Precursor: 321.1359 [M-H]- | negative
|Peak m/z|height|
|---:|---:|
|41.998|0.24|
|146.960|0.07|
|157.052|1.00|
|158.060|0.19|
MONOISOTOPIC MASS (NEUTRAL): 322.1430. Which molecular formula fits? C18H18N4O2. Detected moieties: amide, benzene ring. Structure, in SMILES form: c1(=O)cnc(-c2ccccc2)cn1CC(=O)NCCn1cccc1. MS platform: Orbitrap ID-X. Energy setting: NCE 60%.
